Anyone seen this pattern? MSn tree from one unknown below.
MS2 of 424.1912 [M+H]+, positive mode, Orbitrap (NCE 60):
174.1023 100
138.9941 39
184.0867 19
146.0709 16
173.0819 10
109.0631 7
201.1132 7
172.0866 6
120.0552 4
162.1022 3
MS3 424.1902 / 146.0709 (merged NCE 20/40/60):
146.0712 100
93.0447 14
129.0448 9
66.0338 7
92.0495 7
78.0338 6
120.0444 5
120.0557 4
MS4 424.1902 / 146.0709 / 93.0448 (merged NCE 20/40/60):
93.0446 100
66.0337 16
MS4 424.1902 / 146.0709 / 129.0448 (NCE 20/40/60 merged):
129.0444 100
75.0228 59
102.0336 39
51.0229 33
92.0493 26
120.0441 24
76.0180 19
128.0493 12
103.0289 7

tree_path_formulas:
C23H27ClN5O+, minus C15H19ClN2O gives C8H8N3+, minus C3H3N gives C5H5N2+
C23H27ClN5O+, minus C15H19ClN2O gives C8H8N3+, minus H3N gives C8H5N2+
Question: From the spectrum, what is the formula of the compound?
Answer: C23H26ClN5O
Question: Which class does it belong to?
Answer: Organoheterocyclic compounds > Piperidines
Question: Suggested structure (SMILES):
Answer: O=C(c1ccccc1Cl)N1CCC2(CC1)Nc1cccnc1N=C2NC1CCCC1
Question: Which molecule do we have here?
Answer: 1-(2-CHLOROBENZOYL)-N-CYCLOPENTYL-1'H-SPIRO[PIPERIDINE-4,2'-PYRIDO[2,3-B]PYRAZIN]-3'-AMINE
